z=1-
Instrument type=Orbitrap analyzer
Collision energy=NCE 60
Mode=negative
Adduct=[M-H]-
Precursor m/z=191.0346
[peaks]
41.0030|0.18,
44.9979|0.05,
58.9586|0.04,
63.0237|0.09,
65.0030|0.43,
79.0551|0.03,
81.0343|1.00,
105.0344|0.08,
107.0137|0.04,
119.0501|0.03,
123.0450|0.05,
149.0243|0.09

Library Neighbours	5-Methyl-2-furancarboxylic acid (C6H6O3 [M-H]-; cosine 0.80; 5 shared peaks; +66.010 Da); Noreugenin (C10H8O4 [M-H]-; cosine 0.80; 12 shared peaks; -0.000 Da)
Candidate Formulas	C8H10F2OS (-0.9 ppm), C10H8O4 (-2.0 ppm), C5H8F4O3 (+4.8 ppm); 4 CHNOPSFCl formulas within 5 ppm
Formula	C10H8O4
Fragments	149.0243 C8H5O3-, 119.0501 C8H7O-
Class	Phenylpropanoids and polyketides / Isocoumarins and derivatives
Np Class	Shikimates and Phenylpropanoids / Coumarins
Name	3,4-Dehydro-6-hydroxymellein
Smiles	Cc1cc2cc(O)cc(O)c2c(=O)o1
Main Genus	Ceratocystis
